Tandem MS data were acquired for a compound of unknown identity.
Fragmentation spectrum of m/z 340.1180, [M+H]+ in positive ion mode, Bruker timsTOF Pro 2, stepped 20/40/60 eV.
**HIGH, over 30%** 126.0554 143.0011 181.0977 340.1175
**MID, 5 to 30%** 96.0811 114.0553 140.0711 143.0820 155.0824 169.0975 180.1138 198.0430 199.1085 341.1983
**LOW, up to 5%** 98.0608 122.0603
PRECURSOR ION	C14H19ClN5O3+
FRAGMENTS	198.0430 C8H9ClN3O+; 181.0977 C9H13N2O2+; 169.0975 C8H13N2O2+; 155.0824 C7H11N2O2+; 143.0820 C6H11N2O2+; 143.0011 C5H4ClN2O+; 140.0711 C7H10NO2+; 126.0554 C6H8NO2+
FORMULA	C14H18ClN5O3
SMILES	C1(N2CC(C(=O)NC)CC2=O)CN(C(=O)c2c(Cl)cnn2C)C1
